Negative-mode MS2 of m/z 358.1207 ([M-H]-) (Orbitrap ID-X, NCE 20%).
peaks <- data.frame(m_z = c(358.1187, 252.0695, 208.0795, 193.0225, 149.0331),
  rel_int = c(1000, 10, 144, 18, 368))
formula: C16H20F3N3OS
fragments: 208.0795 C11H14NOS-; 149.0331 C5H4F3N2-
class: Pyrazoles
smiles: CC(C)CC(C)c1sccc1NC(=O)c1cn(C)nc1C(F)(F)F
name: Penthiopyrad
